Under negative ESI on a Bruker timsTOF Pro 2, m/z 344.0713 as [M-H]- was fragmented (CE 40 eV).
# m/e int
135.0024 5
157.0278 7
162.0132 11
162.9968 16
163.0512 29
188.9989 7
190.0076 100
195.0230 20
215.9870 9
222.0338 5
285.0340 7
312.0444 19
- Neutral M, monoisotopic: 345.0783
- Formula, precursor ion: C16H14N3O4S-
- Assigned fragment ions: 312.0444 C15H10N3O3S-, 285.0340 C14H9N2O3S-, 222.0338 C9H8N3O2S-, 215.9870 C9H2N3O2S-, 195.0230 C8H7N2O2S-, 190.0076 C8H4N3OS-, 162.9968 C7H3N2OS-, 162.0132 C7H4N3S-
- Assignment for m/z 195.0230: C8H7N2O2S-
- Which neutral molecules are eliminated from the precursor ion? CH4O (methanol) to 312.0444
- what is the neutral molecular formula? C16H15N3O4S
- What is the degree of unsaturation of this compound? 11
- Substructures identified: ester, amide, methoxy, furan, thiazole
- Write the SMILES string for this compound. CCc1occc1C(=O)Nc1nc(-c2c[nH]c(C(=O)OC)c2)cs1
